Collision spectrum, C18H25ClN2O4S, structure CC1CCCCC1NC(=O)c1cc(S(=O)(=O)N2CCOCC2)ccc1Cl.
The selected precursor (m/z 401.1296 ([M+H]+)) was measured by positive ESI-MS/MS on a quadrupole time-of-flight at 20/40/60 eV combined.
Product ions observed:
86.060[0.29] C4H8NO+
87.068[0.12] C4H9NO+
97.101[0.15] C7H13+
99.000[0.05]
126.011[0.06] C6H5ClN+
136.979[0.04] C7H2ClO+
138.995[0.04] C7H4ClO+
154.006[0.13] C7H5ClNO+
202.957[0.06] C7H4ClO3S+
217.968[0.07] C7H5ClNO3S+
288.010[0.24] C11H11ClNO4S+
305.036[0.39] C11H14ClN2O4S+
401.130[1.00] C18H26ClN2O4S+
